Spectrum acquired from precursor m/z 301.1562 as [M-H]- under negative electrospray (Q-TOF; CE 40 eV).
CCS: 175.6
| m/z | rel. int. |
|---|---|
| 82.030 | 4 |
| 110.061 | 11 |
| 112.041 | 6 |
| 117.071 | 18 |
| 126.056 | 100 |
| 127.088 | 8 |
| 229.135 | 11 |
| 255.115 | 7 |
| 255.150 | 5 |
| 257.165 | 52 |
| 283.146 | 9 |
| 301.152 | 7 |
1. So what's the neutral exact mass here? 302.1630
2. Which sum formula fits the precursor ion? C17H21N2O3-
3. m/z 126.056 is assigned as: C6H8NO2-
4. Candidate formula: C17H22N2O3
5. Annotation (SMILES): O=C(CN1CCCC1C(=O)O)NCC1(c2ccccc2)CC1
